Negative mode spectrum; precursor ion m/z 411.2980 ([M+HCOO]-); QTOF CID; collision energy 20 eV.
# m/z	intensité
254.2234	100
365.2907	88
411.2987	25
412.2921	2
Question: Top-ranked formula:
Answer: C20H38N4O2
Question: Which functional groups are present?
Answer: amide; tertiary amine; urea; piperidine
Question: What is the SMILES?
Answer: C1(C(=O)NC(C)CN(CC)CCC)CCCN(C(=O)NC2CCCC2)C1
